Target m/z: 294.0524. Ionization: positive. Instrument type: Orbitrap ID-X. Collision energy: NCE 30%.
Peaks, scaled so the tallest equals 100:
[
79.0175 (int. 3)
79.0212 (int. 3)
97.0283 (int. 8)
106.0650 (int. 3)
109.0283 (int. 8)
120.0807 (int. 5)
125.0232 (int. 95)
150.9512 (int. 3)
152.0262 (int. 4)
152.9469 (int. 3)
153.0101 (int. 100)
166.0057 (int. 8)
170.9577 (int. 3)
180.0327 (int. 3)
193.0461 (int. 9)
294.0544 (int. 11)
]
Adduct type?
[M+H]+
From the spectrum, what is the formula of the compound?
C14H12ClNO4
Annotated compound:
5-{[(4-chloro-2-methylphenyl)formamido]methyl}furan-2-carboxylic acid
Canonical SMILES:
OC(=O)c1ccc(CNC(=O)c2ccc(Cl)cc2C)o1
